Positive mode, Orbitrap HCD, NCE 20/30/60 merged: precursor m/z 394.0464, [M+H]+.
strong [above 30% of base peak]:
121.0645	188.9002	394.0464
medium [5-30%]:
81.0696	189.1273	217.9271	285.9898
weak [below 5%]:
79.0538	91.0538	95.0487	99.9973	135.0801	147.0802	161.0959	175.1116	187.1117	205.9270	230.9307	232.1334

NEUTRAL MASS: 393.0398
PRECURSOR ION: C18H21BrNO2S+
FRAGMENTS: 285.9898 C11H13BrNOS+, 188.9002 C5H2BrOS+, 121.0645 C8H9O+
DIAGNOSTIC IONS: 91.0538 = benzyl/tropylium
FORMULA: C18H20BrNO2S
RDBE: 9
GROUPS: amide; methoxy; benzene ring; thiophene; aryl bromide
SMILES: O(C)c1ccc(C2CCCCN(C(=O)c3cc(Br)cs3)C2)cc1
